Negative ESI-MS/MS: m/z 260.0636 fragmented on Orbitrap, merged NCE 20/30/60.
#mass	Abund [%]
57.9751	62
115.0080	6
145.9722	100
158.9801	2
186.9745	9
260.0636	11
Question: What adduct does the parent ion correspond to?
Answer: [M-H]-
Question: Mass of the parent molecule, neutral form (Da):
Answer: 261.0718
Question: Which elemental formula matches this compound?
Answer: C8H15N5OS2
Question: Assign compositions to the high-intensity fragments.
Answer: 186.9745 C4H3N4OS2-; 145.9722 C2H2N4S2-; 115.0080 C2H3N4S-
Question: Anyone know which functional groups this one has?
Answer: amide, thioether
Question: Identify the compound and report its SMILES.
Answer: CCN(CC)C(=O)CSc1n[nH]c(=S)n1N
